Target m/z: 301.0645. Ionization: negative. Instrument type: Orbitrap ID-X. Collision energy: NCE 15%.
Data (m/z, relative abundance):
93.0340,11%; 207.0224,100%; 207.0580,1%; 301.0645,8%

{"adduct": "[M-H]-", "formula": "C15H14N2O3S", "fragments": "207.0224 C9H7N2O2S-, 93.0340 C6H5O-", "groups": "sulfone; benzene ring; imidazole", "smiles": "O=S(=O)(CCOc1ccccc1)c1nc2ccccc2[nH]1"}
